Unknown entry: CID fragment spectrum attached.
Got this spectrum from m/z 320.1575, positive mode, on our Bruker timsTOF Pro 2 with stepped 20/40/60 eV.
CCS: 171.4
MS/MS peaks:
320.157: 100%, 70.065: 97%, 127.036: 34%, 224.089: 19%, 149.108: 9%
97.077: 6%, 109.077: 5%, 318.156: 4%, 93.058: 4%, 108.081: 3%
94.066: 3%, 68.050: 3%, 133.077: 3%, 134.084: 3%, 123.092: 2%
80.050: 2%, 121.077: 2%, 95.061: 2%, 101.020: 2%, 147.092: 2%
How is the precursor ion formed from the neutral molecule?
[M+H]+
What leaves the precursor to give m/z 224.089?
C5H8N2
Deduce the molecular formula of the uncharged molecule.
C17H19F2N3O
Number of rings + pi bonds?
9
Groups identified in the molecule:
amide; benzene ring; pyrrolidine; pyrazole; aryl fluoride
Candidate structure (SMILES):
c1(F)ccc(CC(=O)N2CCCC2c2c(C)n[nH]c2C)cc1F
